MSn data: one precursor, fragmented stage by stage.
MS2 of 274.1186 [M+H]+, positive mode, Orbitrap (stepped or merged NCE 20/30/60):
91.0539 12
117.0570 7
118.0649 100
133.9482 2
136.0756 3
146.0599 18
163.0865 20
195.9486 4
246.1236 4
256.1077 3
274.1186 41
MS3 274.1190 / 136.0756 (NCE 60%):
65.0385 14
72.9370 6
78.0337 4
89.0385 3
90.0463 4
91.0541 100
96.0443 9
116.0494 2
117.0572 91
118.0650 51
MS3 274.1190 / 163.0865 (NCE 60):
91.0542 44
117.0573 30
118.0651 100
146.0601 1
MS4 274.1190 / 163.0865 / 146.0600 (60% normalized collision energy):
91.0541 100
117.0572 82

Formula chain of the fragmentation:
C14H16N3O3+, minus C6H6N2O2 gives C8H10NO+
C14H16N3O3+, minus C5H5NO2 gives C9H11N2O+, minus H3N gives C9H8NO+
Formula: C14H15N3O3
Smiles: O=C1CCC(NC(=O)C2CCc3cccnc32)C(=O)N1
